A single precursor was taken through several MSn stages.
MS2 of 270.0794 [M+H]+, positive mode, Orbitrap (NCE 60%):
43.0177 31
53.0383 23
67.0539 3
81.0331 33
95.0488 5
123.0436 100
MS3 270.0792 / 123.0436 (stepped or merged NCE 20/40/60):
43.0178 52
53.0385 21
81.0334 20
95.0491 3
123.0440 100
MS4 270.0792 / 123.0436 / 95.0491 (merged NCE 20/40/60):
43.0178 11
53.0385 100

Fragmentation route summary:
C12H16NO4S+, minus C5H9NO2S gives C7H7O2+, minus CO gives C6H7O+
Formula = C12H15NO4S
Smiles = Cc1cc(C(=O)NC2(C(=O)O)CCSC2)c(C)o1
